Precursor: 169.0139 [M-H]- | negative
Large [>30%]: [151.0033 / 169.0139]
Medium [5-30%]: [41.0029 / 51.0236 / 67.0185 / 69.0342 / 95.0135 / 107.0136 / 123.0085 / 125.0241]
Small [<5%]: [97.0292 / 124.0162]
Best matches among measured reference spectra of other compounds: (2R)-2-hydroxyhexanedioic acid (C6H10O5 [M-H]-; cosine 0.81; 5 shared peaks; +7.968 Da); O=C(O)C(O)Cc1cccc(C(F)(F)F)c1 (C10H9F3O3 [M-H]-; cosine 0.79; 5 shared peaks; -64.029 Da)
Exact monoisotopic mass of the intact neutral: 170.0215
Write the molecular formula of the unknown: C7H6O5
Write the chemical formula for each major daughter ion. 151.0033 C7H3O4-, 125.0241 C6H5O3-, 124.0162 C6H4O3-, 123.0085 C6H3O3-, 107.0136 C6H3O2-, 97.0292 C5H5O2-, 95.0135 C5H3O2-
What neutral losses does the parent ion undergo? H2O (water) to 151.0033, CO2 (carbon dioxide) to 125.0241, CH2O2 (formic acid (or H2O + CO)) to 123.0085
Annotation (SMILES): Oc1c(C(=O)O)ccc(O)c1O
Putative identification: 2,3,4-TRIHYDROXYBENZOIC ACID
Which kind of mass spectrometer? Orbitrap ID-X
Which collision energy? stepped or merged NCE 20/30/60
